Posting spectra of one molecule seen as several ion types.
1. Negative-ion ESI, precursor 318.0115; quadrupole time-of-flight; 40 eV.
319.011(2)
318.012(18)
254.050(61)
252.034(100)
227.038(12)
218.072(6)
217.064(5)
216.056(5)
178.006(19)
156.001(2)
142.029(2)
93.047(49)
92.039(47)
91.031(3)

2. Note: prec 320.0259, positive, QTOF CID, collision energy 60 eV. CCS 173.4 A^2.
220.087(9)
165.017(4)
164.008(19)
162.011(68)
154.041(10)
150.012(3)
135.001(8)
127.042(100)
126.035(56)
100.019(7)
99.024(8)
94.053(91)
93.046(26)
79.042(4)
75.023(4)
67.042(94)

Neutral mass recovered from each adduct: 319.0188 from 318.0115 as [M-H]-; 319.0186 from 320.0259 as [M+H]+.
Chemical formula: C14H10ClN3O2S
Peak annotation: from the [M+H]+ precursor, 127.042 C9H5N+; 126.035 C9H4N+; 94.053 C5H6N2+; 79.042 C5H5N+
SMILES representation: O=S(=O)(Nc1ccncc1)c1ccc(Cl)c2ncccc12
